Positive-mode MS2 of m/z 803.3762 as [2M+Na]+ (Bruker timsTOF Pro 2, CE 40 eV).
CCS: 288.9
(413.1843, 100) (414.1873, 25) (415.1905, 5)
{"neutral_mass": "390.1943", "formula": "C24H26N2O3"}
